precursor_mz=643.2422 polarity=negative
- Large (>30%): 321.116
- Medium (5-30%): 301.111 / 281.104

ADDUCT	[2M-H]-
FORMULA	C15H16F2N4O2
FRAGMENTS	301.111 C15H14FN4O2-, 281.104 C15H13N4O2-
NAME	4-(difluoromethyl)-1-[3-(1H-1,2,4-triazol-5-yl)benzoyl]piperidin-4-ol
SMILES	O=C(c1cccc(-c2ncn[nH]2)c1)N1CCC(O)(C(F)F)CC1
INSTRUMENT	Bruker timsTOF Pro 2
COLLISION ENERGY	40 eV
CCS	233.2
